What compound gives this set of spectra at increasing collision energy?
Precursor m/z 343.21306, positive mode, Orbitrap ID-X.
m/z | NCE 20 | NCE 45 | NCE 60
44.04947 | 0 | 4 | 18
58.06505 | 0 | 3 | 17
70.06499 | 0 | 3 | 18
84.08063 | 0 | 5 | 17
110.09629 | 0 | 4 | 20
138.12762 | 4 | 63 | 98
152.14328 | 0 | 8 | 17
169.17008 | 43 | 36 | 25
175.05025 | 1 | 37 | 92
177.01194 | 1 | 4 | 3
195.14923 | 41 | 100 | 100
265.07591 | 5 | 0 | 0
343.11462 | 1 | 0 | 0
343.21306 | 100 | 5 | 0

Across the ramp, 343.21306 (C19H27N4O2+) is the base peak at the low end and 195.14923 (C11H19N2O+) at the high end.
1. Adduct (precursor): [M+H]+
2. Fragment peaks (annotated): 195.14923 C11H19N2O+; 175.05025 C9H7N2O2+; 169.17008 C10H21N2+; 152.14328 C10H18N+; 138.12762 C9H16N+; 110.09629 C7H12N+; 84.08063 C5H10N+; 70.06499 C4H8N+
3. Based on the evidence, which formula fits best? C19H26N4O2
4. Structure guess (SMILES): Cc1nc2c(NC(=O)N3CCCC4(CCN(C)CC4)C3)cccc2o1
